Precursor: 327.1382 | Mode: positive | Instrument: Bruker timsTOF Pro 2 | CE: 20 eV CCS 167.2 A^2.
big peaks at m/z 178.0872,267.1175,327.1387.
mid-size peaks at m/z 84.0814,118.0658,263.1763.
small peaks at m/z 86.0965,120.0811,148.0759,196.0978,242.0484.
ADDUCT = [M+H]+
CANDIDATE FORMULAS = C12H23FN2O5S (-0.8 ppm), C15H19F5O2 (+1.2 ppm), C15H22N2O4S (+2.7 ppm), C18H19ClN4 (+3.4 ppm), C12H18N6O5 (-9.0 ppm); 54 CHNOPSFCl formulas within 10 ppm
FORMULA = C15H22N2O4S
DIAGNOSTIC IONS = 84.0814 = tetrahydropyridinium (piperidine type)
SMILES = COC(=O)CNc1ccc(C)c(S(=O)(=O)N2CCCCC2)c1
